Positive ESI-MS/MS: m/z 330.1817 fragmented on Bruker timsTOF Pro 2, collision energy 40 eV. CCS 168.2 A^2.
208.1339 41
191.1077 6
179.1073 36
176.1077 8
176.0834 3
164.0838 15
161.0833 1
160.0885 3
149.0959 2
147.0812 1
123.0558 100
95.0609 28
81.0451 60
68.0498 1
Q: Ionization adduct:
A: [M+H]+
Q: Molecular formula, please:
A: C18H23N3O3
Q: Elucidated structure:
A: COc1cc2c(cc1OC)CCN(C(=O)CCc1c[nH]cn1)CC2
